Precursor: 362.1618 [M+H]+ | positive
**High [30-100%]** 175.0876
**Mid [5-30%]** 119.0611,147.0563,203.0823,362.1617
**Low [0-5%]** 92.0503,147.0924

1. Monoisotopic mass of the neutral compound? 361.1539
2. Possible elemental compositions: C20H19N5O2 (+1.8 ppm), C17H23ClF3N3 (+3.5 ppm), C12H24ClN9S (-5.2 ppm), C15H27F4NS2 (+6.7 ppm), C13H24N5O5P (+8.4 ppm); 65 CHNOPSFCl formulas within 10 ppm
3. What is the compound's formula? C20H19N5O2
4. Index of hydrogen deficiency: 14
5. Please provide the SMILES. CCn1c(=O)n(CC(=O)Nc2cccc(-n3cccn3)c2)c2ccccc21
6. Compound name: 2-(3-ethyl-2-oxo-2,3-dihydro-1H-1,3-benzodiazol-1-yl)-N-[3-(1H-pyrazol-1-yl)phenyl]acetamide
7. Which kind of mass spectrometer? Bruker timsTOF Pro 2
8. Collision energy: stepped 20/40/60 eV
9. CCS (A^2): 176.9
